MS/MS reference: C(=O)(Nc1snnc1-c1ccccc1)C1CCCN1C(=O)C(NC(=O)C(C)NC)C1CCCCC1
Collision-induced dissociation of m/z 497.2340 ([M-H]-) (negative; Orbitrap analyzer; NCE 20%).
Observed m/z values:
high (above 30% of base peak): [497.2324 [C25H33N6O3S-]]
mid (5-30%): [176.0287 [C8H6N3S-]; 273.0811 [C13H13N4OS-]]
low (below 5%): [147.0150; 245.0750 [C13H13N2OS-]; 469.2263]
